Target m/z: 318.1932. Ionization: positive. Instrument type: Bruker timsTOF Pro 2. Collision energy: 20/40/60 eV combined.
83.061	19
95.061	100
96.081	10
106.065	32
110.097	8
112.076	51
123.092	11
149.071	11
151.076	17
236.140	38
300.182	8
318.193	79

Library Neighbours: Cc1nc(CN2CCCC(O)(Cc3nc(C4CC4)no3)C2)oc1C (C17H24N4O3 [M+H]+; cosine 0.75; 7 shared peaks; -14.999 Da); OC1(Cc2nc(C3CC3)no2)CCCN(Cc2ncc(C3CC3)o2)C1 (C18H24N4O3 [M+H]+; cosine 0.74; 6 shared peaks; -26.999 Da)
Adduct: [M+H]+
Formula: C16H23N5O2
Fragments: 236.140 C12H18N3O2+; 149.071 C8H9N2O+; 123.092 C7H11N2+; 112.076 C6H10NO+; 106.065 C7H8N+; 96.081 C6H10N+; 95.061 C5H7N2+; 83.061 C4H7N2+
Smiles: Cn1ccnc1CN1CCCC(O)(Cc2nc(C3CC3)no2)C1
